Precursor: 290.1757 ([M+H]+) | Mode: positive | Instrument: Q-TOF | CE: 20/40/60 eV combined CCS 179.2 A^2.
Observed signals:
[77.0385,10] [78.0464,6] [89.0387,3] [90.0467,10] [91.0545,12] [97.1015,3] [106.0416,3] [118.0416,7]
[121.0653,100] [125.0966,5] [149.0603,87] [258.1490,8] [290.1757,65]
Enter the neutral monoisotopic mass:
289.1678
Formula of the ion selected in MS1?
C17H24NO3+
Determine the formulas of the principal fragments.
149.0603 C9H9O2+, 121.0653 C8H9O+, 91.0545 C7H7+, 90.0467 C7H6+, 77.0385 C6H5+
Which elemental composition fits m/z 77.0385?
C6H5+
Loss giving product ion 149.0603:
C8H15NO
Marker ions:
91.0545 = benzyl/tropylium, 77.0385 = phenyl
Formula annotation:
C17H23NO3
Unsaturation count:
7
Substructures:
ester, amide, methoxy, benzene ring
Structure, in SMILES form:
COC(=O)c1ccc(CNC(=O)CC2CCCCC2)cc1
Name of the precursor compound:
methyl 4-[(2-cyclohexylacetamido)methyl]benzoate
